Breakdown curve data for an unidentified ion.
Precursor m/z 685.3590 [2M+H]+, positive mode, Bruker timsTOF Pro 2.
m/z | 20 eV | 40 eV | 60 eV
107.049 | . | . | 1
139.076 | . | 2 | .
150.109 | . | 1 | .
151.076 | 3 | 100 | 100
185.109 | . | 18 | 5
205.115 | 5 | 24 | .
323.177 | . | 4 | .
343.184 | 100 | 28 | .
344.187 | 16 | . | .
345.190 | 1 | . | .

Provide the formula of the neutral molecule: C17H24F2N2O3. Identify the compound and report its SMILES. C(=O)(NCc1ccc(OC)c(OC)c1)NCC1CCC(F)(F)CC1.
